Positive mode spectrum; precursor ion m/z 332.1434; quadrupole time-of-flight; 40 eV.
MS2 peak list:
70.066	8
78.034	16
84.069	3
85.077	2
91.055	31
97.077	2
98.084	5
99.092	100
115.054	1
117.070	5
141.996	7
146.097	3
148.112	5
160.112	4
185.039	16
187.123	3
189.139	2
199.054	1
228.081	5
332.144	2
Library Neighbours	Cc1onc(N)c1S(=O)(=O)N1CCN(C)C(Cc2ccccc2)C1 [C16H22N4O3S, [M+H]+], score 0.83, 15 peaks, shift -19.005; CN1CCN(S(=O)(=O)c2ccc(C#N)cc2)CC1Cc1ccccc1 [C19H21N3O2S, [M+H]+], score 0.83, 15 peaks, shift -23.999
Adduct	[M+H]+
Neutral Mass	331.1354
Formula	C17H21N3O2S
Fragments	148.112 C10H14N+; 141.996 C5H4NO2S+; 117.070 C9H9+; 99.092 C5H11N2+; 98.084 C5H10N2+; 91.055 C7H7+; 78.034 C5H4N+; 70.066 C4H8N+
Smiles	CN1CCN(S(=O)(=O)c2cccnc2)C(Cc2ccccc2)C1
